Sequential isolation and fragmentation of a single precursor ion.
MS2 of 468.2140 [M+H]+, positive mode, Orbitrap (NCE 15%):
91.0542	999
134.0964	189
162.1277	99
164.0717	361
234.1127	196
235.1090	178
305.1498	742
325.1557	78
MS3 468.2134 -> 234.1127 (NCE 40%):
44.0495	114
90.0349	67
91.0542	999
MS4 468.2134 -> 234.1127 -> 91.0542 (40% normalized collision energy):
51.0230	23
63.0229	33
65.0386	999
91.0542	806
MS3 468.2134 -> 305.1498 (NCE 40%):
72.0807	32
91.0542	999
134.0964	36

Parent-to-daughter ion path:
C22H31FN3O7+ -(C9H15FN2O4)-> C13H16NO3+ -(C6H9NO3)-> C7H7+
C22H31FN3O7+ -(C6H10FNO3)-> C16H21N2O4+
{"formula": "C22H30FN3O7", "class": "Peptidomimetics / Hybrid peptides", "smiles": "COC(=O)CC(NC(=O)C(C)NC(=O)C(NC(=O)OCc1ccccc1)C(C)C)C(=O)CF"}
